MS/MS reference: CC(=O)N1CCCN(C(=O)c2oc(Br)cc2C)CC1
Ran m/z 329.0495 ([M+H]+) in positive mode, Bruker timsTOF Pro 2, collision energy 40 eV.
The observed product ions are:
84.0807/14% <C5H10N+>
99.0920/8% <C5H11N2+>
127.0868/100% <C6H11N2O+>
130.9492/7% <C4H4Br+>
186.9392/79% <C6H4BrO2+>
243.9975/6% <C9H11BrNO2+>
